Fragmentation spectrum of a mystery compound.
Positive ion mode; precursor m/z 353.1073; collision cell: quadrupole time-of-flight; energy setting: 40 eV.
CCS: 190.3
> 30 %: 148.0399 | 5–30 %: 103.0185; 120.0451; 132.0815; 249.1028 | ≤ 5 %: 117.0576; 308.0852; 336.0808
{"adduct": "[M+H]+", "neutral_mass": "352.0994", "precursor_ion": "C18H17N4O2S+", "fragments": "336.0808 C18H14N3O2S+, 148.0399 C8H6NO2+, 120.0451 C7H6NO+, 103.0185 C7H3O+", "neutral_losses": "H3N (ammonia) to 336.0808", "formula": "C18H16N4O2S", "rdbe": "13", "groups": "amide; benzene ring", "smiles": "c1cc(-c2nnc(NC(=O)c3ccc(C(N)=O)cc3)s2)c(C)cc1C"}
